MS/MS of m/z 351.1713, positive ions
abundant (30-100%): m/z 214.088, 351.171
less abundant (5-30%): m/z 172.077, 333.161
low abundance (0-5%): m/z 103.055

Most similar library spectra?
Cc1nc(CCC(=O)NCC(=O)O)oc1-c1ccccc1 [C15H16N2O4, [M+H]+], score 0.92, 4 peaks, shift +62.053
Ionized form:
[M+H]+
Which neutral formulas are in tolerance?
C18H23FN2O4 (-0.5 ppm), C21H22N2O3 (+2.8 ppm), C17H26F3O2P (+5.1 ppm), C15H27ClN2O5 (+9.1 ppm); 55 CHNOPSFCl formulas within 10 ppm
Determine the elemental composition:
C21H22N2O3
Main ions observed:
333.161 C21H21N2O2+; 214.088 C13H12NO2+; 172.077 C11H10NO+
SMILES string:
c1cccc(-c2oc(CCC(=O)Nc3ccc(COC)cc3)nc2C)c1
Which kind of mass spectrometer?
Bruker timsTOF Pro 2
Collision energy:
20 eV
CCS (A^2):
197.0
